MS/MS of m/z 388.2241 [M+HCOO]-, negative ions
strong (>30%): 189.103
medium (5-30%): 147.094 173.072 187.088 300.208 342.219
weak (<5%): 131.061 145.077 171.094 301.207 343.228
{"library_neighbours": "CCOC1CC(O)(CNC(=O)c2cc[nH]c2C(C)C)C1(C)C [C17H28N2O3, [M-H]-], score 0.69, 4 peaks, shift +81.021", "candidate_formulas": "C20H29N3O2 (-0.2 ppm), C15H30ClN7 (+2.3 ppm), C12H30FN5O5 (+8.2 ppm); 18 CHNOPSFCl formulas within 10 ppm", "formula": "C20H29N3O2", "precursor_ion": "C21H30N3O4-", "neutral_losses": "CH2O2 (formic acid from the adduct) to 342.219", "name": "N-cyclooctyl-5-acetamido-1,2,3,4-tetrahydroisoquinoline-2-carboxamide", "smiles": "CC(=O)Nc1cccc2c1CCN(C(=O)NC1CCCCCCC1)C2", "instrument": "Bruker timsTOF Pro 2", "collision_energy": "40 eV", "ccs": "196.5"}
